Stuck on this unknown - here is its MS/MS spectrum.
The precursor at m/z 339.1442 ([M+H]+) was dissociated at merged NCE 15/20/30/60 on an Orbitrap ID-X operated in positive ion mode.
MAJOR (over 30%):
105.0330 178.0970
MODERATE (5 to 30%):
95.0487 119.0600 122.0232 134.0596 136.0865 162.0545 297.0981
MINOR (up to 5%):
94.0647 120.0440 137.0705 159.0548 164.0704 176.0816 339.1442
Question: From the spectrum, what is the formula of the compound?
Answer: C18H18N4O3
Question: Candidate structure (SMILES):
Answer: CC(=O)Nc1ccc(C=NNC(=O)CNC(=O)c2ccccc2)cc1
